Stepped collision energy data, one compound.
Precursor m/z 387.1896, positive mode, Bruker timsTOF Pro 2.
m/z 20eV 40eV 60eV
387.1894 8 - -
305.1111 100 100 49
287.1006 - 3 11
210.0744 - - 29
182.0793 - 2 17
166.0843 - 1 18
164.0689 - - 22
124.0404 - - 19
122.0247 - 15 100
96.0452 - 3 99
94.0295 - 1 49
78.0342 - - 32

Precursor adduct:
[M+H]+
Top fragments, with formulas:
305.1111 C13H16F3N2O3+; 287.1006 C13H14F3N2O2+; 210.0744 C8H11F3NO2+; 182.0793 C7H11F3NO+; 166.0843 C7H11F3N+; 164.0689 C7H9F3N+; 78.0342 C5H4N+
What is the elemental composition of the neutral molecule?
C19H25F3N2O3
What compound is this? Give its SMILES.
O=C(c1ccnc(OC2CCCCC2)c1)N1CCCC(O)(C(F)(F)F)CC1
